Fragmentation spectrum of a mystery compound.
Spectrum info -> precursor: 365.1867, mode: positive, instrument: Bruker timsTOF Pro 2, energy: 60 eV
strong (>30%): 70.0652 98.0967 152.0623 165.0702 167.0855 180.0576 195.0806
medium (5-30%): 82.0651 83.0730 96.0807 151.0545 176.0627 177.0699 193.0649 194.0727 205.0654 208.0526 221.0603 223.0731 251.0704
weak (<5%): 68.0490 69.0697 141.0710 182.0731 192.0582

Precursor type [M+H]+; M(neutral) = 365.1867 - 1.0073 = 364.1794 Da.
Within 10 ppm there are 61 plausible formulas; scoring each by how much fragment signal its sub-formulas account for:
C15H24N8OS +0.1 ppm, 89%
C22H24N2O3 +2.0 ppm, 98%
C16H25N6O2P +4.8 ppm, 87%
C15H21FN8O2 +6.2 ppm, 87%
Fragments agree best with C22H24N2O3, which has 12 rings plus double bonds and a +2.0 ppm error.
Product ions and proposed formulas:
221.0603 C15H9O2+, loss of C7H16N2O
195.0806 C14H11O+, loss of C8H14N2O2
194.0727 C14H10O+, loss of C8H15N2O2
180.0576 C13H8O+, loss of C9H17N2O2
177.0699 C14H9+, loss of C8H16N2O3
167.0855 C13H11+, loss of C9H14N2O3
165.0702 C13H9+, loss of C9H16N2O3
98.0967 C6H12N+, loss of C16H13NO3
70.0652 C4H8N+, loss of C18H17NO3
Pieces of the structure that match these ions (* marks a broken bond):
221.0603 *c1cc2cccc(-c3ccccc3OC)c2o1
195.0806 *c1cc2cccc(-c3ccccc3*)c2o1
194.0727 *c1cc2cccc(-c3ccccc3*)c2o1
98.0967 *C1CCN(C)CC1
The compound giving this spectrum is 7-(2-methoxyphenyl)-N-(1-methylpiperidin-4-yl)-1-benzofuran-2-carboxamide, C22H24N2O3, SMILES COc1ccccc1-c1cccc2cc(C(=O)NC3CCN(C)CC3)oc12.
